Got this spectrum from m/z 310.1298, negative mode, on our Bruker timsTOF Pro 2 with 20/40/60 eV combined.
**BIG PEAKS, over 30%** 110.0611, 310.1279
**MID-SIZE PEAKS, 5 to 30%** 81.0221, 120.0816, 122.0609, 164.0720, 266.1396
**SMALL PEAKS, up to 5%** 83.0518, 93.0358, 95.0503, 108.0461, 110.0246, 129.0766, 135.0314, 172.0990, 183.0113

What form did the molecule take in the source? [M-H]-. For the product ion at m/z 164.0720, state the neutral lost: C6H10O4. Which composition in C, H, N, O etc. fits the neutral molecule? C15H21NO6. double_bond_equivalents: 6. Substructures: carboxylic acid; amide; furan. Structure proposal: Cc1oc(CNC(=O)CCOCC2CCCO2)cc1C(=O)O.
